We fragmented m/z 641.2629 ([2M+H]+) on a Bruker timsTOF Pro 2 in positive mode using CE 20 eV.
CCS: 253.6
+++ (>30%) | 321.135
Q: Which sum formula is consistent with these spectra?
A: C18H16N4O2
Q: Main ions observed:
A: 321.135 C18H17N4O2+
Q: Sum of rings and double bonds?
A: 13
